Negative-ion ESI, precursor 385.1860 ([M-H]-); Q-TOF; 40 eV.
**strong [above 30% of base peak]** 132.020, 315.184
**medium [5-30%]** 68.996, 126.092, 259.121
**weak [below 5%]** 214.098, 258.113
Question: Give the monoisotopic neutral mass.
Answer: 386.1930
Question: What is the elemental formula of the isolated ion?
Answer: C18H24F3N4O2-
Question: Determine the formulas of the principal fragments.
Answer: 315.184 C17H23N4O2-; 259.121 C13H15N4O2-; 132.020 C6H2N3O-; 126.092 C7H12NO-; 68.996 CF3-
Question: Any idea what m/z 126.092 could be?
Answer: C7H12NO-
Question: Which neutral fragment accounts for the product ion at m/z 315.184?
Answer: CHF3
Question: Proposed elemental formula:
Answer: C18H25F3N4O2
Question: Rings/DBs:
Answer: 7
Question: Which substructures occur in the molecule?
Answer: alcohol, nitrile, urea, piperidine, trifluoromethyl
Question: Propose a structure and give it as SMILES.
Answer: CC(C)(C)n1cc(C#N)cc1NC(=O)N1CCC(C(C)(O)C(F)(F)F)CC1
